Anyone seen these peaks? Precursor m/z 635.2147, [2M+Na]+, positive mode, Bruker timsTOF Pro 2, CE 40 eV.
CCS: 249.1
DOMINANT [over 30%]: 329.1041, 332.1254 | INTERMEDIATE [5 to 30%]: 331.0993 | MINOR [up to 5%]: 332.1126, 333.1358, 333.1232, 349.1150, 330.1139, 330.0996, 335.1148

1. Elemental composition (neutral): C16H19ClN2O2
